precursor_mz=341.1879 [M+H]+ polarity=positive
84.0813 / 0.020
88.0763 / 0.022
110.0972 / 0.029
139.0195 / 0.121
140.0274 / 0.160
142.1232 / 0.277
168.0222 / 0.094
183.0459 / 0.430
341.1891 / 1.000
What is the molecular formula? C17H25FN2O4. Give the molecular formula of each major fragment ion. 183.0459 C9H8FO3+, 142.1232 C8H16NO+, 140.0274 C7H5FO2+. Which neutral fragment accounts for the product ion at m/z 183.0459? C8H18N2O. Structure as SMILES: Fc1ccc(OC)c(OC)c1C(=O)NC1CCN(CCOC)CC1. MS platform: Bruker timsTOF Pro 2. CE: stepped 20/40/60 eV. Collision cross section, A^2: 176.8.
